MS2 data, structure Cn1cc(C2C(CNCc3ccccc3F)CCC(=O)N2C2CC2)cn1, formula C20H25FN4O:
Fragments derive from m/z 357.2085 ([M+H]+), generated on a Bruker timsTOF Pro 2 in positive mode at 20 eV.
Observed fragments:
MZ=82.063 | y=6
MZ=95.060 | y=4 | label=C5H7N2+
MZ=133.077 | y=19 | label=C8H9N2+
MZ=138.072 | y=12 | label=C8H9FN+
MZ=175.084 | y=5
MZ=220.146 | y=100 | label=C12H18N3O+
MZ=232.147 | y=5 | label=C13H18N3O+
MZ=249.178 | y=9 | label=C15H22FN2+
MZ=249.184 | y=5
MZ=317.111 | y=5
